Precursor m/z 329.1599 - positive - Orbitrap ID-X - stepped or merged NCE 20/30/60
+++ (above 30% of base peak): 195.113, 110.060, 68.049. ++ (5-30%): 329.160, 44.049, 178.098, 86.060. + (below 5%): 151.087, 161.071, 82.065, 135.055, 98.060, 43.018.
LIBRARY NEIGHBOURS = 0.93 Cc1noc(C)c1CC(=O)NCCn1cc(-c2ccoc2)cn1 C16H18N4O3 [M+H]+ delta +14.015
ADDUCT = [M+H]+
NEUTRAL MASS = 328.1535
FORMULA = C17H20N4O3
FRAGMENTS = 195.113 C10H15N2O2+, 110.060 C6H8NO+, 68.049 C4H6N+
SMILES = Cc1noc(C)c1CCC(=O)NCCn1cc(-c2ccco2)cn1
